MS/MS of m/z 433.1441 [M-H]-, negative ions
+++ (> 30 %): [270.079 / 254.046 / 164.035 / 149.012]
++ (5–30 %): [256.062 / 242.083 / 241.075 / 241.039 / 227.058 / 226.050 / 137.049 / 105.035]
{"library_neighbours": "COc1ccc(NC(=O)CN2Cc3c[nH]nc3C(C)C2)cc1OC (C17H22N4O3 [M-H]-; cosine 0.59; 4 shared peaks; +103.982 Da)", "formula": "C21H26N2O6S", "precursor_ion": "C21H25N2O6S-", "fragments": "270.079 C15H12NO4-; 256.062 C14H10NO4-; 254.046 C14H8NO4-; 242.083 C14H12NO3-; 226.050 C13H8NO3-; 164.035 C8H6NO3-; 137.049 C7H7NO2-; 105.035 C7H5O-", "groups": "amide, phenol, methoxy, sulfonamide, benzene ring, piperidine", "smiles": "S(=O)(=O)(c1cc(C(=O)Nc2cc(O)cc(OC)c2)ccc1OC)N1CCCCC1C", "instrument": "Bruker timsTOF Pro 2", "collision_energy": "60 eV", "ccs": "207.6"}
